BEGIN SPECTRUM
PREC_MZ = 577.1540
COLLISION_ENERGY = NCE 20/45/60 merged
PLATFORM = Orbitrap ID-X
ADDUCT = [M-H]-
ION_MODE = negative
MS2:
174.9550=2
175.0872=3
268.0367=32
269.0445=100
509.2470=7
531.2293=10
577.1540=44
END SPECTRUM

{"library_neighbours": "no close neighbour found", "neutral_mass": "578.1636", "formula": "C27H30O14", "fragments": "269.0445 C15H9O5-, 268.0367 C15H8O5-", "np_class": "Shikimates and Phenylpropanoids / Flavonoids", "smiles": "CC1OC(OC2C(Oc3cc(O)c4c(=O)cc(-c5ccc(O)cc5)oc4c3)OC(CO)C(O)C2O)C(O)C(O)C1O", "name": "Rhoifolin"}
